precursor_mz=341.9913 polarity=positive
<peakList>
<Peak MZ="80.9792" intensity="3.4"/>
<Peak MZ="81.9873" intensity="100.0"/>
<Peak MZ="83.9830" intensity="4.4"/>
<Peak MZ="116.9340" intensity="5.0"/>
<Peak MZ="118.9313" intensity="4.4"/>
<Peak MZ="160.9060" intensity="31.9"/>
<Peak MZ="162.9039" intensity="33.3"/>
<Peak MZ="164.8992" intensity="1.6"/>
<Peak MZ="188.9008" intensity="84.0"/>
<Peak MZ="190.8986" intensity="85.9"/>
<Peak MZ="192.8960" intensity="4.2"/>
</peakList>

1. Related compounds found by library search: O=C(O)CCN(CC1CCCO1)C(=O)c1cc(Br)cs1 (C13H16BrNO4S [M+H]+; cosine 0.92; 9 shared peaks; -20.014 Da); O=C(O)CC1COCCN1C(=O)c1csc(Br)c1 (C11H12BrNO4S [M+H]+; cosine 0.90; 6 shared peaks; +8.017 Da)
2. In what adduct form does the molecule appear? [M+H]+
3. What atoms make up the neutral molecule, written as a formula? C12H12BrN3O2S
4. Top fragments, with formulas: 188.9008 C5H2BrOS+, 160.9060 C4H2BrS+, 81.9873 C4H2S+, 80.9792 C4HS+
5. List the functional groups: amide, pyrrolidine, thiophene, aryl bromide
6. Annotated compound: 3-[1-(5-bromothiophene-3-carbonyl)pyrrolidin-2-yl]-5-methyl-1,2,4-oxadiazole
7. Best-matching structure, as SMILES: Cc1nc(C2CCCN2C(=O)c2csc(Br)c2)no1
8. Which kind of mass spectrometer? Bruker timsTOF Pro 2
9. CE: 60 eV
10. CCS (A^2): 165.2
